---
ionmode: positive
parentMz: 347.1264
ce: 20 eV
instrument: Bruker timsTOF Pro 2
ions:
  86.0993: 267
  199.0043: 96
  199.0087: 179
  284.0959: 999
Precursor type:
[M+NH4]+
Neutral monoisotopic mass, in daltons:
329.0933
Assigned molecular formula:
C14H19NO6S
Write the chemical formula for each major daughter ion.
284.0959 C13H18NO4S+, 199.0043 C8H7O4S+
Please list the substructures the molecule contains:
carboxylic acid, sulfonamide, benzene ring
Exam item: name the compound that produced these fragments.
3-methyl-2-(6-methyl-1,3-dioxaindane-5-sulfonamido)pentanoic acid
Best-matching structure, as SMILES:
c1(S(=O)(=O)NC(C(=O)O)C(C)CC)cc2c(cc1C)OCO2
